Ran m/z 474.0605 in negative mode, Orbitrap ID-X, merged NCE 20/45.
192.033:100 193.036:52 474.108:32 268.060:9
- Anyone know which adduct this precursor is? [M+Cl]-
- Neutral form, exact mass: 439.0907
- Best-fit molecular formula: C19H23BrFN3O3
- Any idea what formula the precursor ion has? C19H23BrClFN3O3-
- Which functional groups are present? amide; lactam; benzene ring; piperidine; aryl fluoride; aryl bromide
- Structure, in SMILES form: CC1CCNC(=O)C1NC(=O)C1CCCCN1C(=O)c1ccc(Br)c(F)c1
